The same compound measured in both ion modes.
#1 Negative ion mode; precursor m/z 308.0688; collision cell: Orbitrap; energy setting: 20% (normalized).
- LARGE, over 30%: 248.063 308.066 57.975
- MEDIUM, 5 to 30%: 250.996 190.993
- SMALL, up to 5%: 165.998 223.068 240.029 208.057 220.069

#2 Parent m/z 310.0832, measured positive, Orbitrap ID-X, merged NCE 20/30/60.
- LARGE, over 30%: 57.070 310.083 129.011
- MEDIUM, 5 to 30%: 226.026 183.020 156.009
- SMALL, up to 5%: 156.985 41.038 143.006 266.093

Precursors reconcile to 309.0761 from 308.0688 as [M-H]-; 309.0759 from 310.0832 as [M+H]+.
What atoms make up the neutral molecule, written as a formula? C11H14F3N3O2S
Fragmentation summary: from the [M+H]+ precursor, 226.026 C6H7F3N3OS+, 183.020 C5H6F3N2S+, 129.011 C4H5N2OS+, 57.070 C4H9+, 41.038 C3H5+
Predicted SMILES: CC(C)(C)C(=O)NC1(C(F)(F)F)N=C2SCCN2C1=O
